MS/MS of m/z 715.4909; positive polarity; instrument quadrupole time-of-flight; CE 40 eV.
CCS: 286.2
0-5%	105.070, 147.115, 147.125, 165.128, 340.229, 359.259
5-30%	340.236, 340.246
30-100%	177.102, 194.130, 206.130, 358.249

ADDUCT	[2M+H]+
FORMULA	C21H31N3O2
FRAGMENTS	358.249 C21H32N3O2+; 340.236 C21H30N3O+; 206.130 C11H16N3O+; 194.130 C10H16N3O+; 177.102 C10H13N2O+; 165.128 C11H17O+; 147.115 C11H15+; 105.070 C8H9+
SMILES	O=C(c1cc(C2CCCCC2)n[nH]1)N1CC2(CCC2)C1C1CCOCC1
